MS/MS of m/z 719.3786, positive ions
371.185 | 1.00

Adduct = [2M+Na]+
Formula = C21H24N4O
Rdbe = 12
Instrument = Bruker timsTOF Pro 2
Collision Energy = 20/40/60 eV combined
Ccs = 260.1
